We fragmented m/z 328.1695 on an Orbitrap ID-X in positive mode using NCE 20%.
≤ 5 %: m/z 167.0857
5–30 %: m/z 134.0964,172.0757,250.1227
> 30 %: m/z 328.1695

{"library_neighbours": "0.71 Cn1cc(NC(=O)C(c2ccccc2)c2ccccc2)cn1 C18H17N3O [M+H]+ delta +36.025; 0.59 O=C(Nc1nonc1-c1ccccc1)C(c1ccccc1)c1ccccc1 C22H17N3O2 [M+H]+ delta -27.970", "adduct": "[M+H]+", "candidate_formulas": "C15H22F5NO (+0.2 ppm), C23H21NO (-0.3 ppm), C13H27F2N3S2 (+2.4 ppm); 19 CHNOPSFCl formulas within 5 ppm", "formula": "C23H21NO", "fragments": "250.1227 C17H16NO+; 172.0757 C11H10NO+; 134.0964 C9H12N+", "smiles": "O=C(C(c1ccccc1)c1ccccc1)N1CCCc2ccccc21", "name": "1-(diphenylacetyl)-1,2,3,4-tetrahydroquinoline"}
